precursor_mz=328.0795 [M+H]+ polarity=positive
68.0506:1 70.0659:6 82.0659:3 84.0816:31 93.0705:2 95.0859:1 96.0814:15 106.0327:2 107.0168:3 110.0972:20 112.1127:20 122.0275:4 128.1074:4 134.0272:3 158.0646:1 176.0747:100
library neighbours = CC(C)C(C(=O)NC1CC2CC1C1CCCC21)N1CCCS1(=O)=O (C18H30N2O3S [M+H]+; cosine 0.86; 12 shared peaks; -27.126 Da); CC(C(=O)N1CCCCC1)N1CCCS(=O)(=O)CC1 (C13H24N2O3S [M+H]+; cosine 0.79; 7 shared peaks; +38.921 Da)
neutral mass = 327.0711
candidate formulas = C13H17N3O3S2 (+3.3 ppm), C17H13NO6 (-6.3 ppm), C10H13N7O4S (-8.4 ppm), C15H13ClF3N3 (-8.5 ppm), C13H20ClF2NS2 (+8.7 ppm); 75 CHNOPSFCl formulas within 10 ppm
formula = C13H17N3O3S2
fragments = 176.0747 C7H14NO2S+; 110.0972 C7H12N+; 84.0816 C5H10N+
rdbe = 7
smiles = C1CCS(=O)(=O)N1C(c1nc(-c2cccs2)no1)C(C)C
instrument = Bruker timsTOF Pro 2
collision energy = 40 eV
ccs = 169.3
